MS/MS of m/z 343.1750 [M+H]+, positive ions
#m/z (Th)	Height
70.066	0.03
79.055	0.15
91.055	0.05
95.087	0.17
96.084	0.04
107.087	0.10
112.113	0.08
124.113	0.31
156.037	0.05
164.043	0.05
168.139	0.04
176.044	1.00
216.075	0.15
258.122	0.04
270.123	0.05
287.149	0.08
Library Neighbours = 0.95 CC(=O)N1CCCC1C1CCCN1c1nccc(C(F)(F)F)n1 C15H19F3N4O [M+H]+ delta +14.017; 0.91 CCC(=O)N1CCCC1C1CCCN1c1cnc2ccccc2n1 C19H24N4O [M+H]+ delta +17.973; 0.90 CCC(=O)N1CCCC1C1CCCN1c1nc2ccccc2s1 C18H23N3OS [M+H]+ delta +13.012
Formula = C16H21F3N4O
Diagnostic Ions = 70.066 = pyrrolinium (proline/pyrrolidine immonium)
Smiles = C1CC(C2CCCN2C(=O)CC)N(c2nccc(C(F)(F)F)n2)C1
Instrument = Bruker timsTOF Pro 2
Collision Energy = 40 eV
Ccs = 173.1
